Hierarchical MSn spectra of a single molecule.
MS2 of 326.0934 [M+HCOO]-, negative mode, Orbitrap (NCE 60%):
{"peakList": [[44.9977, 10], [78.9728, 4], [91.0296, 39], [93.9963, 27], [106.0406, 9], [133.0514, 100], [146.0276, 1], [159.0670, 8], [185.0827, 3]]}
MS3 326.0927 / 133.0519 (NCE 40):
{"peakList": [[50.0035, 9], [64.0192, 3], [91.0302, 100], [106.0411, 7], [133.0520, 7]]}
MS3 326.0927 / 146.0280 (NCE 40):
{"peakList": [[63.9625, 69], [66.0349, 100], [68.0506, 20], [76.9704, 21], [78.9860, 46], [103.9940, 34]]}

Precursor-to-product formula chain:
C12H16N5O4S-, minus C6H11NO4S gives C6H5N4-
C12H16N5O4S-, minus C7H8N4O2 gives C5H8NO2S-
FORMULA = C11H15N5O2S
SMILES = n1cnc2[nH]ccc2c1NC1CC(NS(C)(=O)=O)C1
